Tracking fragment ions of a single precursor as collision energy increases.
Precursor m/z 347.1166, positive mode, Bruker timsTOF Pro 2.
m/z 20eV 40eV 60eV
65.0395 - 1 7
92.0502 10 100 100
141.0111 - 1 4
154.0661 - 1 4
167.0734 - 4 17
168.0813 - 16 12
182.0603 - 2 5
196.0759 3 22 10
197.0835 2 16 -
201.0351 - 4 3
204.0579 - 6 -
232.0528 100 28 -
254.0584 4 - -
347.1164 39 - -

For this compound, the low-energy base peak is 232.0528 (C13H11ClNO+) and the high-energy base peak is 92.0502 (C6H6N+).
Adduct	[M+H]+
Formula	C18H19ClN2O3
Smiles	C(Oc1ccc(Cl)cc1CN1CCCC1C(=O)O)c1cccnc1
